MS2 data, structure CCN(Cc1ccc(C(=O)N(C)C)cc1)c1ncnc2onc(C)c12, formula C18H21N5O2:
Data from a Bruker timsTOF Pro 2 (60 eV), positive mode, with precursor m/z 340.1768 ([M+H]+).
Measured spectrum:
mass/charge: 77.039, 89.039, 90.047, 91.054, 103.055, 105.071, 118.042, 118.066, 119.073, 131.051, 133.090, 134.097
Height: 8, 10, 40, 22, 9, 17, 27, 17, 7, 5, 6, 100
ion: C6H5+, C7H5+, C7H6+, C7H7+, C8H7+, -, C6H4N3+, C8H8N+, C8H9N+, C9H7O+, C9H11N+, C9H12N+
